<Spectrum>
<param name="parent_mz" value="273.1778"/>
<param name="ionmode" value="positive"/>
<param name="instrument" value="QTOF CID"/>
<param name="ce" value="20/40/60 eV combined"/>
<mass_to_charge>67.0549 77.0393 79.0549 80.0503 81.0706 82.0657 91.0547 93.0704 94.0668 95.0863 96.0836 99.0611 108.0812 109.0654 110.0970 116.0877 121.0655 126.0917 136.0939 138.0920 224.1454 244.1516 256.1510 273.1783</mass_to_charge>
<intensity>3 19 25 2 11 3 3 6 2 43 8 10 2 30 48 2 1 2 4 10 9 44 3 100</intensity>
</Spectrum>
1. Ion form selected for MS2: [M+H]+
2. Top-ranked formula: C14H22F2N2O
3. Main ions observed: 244.1516 C13H20F2NO+, 110.0970 C7H12N+, 109.0654 C7H9O+, 95.0863 C7H11+, 81.0706 C6H9+
4. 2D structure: CC1(CNC(=O)C2NCC23CCCC3)CC(F)(F)C1
